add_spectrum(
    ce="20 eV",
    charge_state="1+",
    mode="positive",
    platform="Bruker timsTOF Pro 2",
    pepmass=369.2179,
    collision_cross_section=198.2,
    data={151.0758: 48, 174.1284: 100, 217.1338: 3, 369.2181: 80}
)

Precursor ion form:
[M+H]+
Neutral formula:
C22H28N2O3
What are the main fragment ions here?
217.1338 C13H17N2O+; 174.1284 C12H16N+; 151.0758 C9H11O2+
Proposed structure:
COc1ccc(CNC(=O)C(C)N2CCc3cc(C)ccc3C2)cc1OC
